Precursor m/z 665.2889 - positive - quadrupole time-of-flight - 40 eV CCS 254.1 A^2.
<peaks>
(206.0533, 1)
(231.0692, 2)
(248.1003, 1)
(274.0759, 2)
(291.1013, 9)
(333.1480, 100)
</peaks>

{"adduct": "[2M+H]+", "neutral_mass": "332.1404", "formula": "C17H21ClN4O", "fragments": "333.1480 C17H22ClN4O+; 291.1013 C14H16ClN4O+", "smiles": "CC(C)N1C(=O)NC2CN(Cc3ccc(Cl)cc3C#N)CCC21"}
